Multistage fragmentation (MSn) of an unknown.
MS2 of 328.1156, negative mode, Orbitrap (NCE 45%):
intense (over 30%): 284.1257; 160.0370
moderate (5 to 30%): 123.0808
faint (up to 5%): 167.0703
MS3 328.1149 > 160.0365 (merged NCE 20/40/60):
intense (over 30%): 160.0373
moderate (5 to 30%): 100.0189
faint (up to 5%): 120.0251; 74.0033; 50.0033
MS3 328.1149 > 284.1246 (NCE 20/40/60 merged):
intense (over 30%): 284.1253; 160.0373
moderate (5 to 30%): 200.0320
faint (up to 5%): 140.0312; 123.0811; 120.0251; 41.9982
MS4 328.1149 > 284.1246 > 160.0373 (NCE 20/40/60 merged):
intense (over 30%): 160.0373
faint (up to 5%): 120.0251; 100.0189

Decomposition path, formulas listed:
C16H17F3NO3- -(CO2)-> C15H17F3NO- -(C8H12O)-> C7H5F3N-
1. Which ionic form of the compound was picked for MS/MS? [M-H]-
2. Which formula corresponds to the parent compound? C16H18F3NO3
3. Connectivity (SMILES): O=C(O)CC1(CC(=O)Nc2ccc(C(F)(F)F)cc2)CCCC1
